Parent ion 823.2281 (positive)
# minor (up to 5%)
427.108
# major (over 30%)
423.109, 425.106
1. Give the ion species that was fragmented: [2M+Na]+
2. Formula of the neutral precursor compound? C21H21ClN2O4
3. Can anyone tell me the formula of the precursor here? C42H42Cl2N4NaO8+
4. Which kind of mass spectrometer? Bruker timsTOF Pro 2
5. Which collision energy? 60 eV
6. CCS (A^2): 271.1
